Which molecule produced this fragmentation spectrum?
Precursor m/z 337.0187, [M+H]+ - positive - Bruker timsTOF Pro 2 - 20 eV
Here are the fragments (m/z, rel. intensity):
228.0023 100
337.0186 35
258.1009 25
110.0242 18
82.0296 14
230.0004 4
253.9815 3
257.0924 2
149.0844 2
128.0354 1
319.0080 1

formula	C14H13BrN2O3
smiles	CC1CN(C(=O)Cc2ccon2)c2cc(Br)ccc2O1
